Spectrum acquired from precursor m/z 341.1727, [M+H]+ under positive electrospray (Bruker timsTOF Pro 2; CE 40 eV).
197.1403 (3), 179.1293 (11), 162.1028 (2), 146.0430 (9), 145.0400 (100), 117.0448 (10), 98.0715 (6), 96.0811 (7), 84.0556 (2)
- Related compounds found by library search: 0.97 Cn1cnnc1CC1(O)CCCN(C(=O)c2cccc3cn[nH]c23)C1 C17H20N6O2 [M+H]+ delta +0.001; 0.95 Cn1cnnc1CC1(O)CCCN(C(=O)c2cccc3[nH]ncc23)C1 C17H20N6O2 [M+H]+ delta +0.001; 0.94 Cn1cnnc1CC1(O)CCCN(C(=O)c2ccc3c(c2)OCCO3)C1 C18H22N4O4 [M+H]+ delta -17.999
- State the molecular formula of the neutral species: C17H20N6O2
- Product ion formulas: 197.1403 C9H17N4O+; 179.1293 C9H15N4+; 145.0400 C8H5N2O+; 117.0448 C7H5N2+; 98.0715 C4H8N3+; 96.0811 C6H10N+
- Give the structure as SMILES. Cn1cnnc1CC1(O)CCCN(C(=O)c2cccc3[nH]cnc23)C1
